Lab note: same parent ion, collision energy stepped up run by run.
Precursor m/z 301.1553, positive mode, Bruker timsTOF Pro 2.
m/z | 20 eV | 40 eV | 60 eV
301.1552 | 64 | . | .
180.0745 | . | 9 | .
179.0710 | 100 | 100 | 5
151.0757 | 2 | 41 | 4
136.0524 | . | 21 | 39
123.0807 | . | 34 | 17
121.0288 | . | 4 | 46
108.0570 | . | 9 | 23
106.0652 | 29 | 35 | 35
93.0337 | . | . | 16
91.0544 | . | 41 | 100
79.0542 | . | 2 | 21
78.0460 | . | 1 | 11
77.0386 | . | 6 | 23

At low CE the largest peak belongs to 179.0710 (C10H11O3+); by high CE, 91.0544 (C7H7+) is largest.
Identify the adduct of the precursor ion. [M+H]+. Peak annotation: 179.0710 C10H11O3+, 151.0757 C9H11O2+, 136.0524 C8H8O2+, 123.0807 C8H11O+, 108.0570 C7H8O+, 106.0652 C7H8N+, 91.0544 C7H7+, 77.0386 C6H5+. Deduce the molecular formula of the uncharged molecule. C17H20N2O3. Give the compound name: 3,5-dimethoxy-4-methyl-N-[2-(pyridin-2-yl)ethyl]benzamide. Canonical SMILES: COc1cc(C(=O)NCCc2ccccn2)cc(OC)c1C.
